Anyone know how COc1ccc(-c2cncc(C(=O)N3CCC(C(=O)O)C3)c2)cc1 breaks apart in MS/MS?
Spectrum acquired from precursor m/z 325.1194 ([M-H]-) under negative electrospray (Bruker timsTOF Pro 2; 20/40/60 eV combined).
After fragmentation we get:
142.042 33
168.046 8
169.054 38
184.077 59
227.075 3
281.128 100
295.107 2
325.119 59
Collision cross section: 200.4
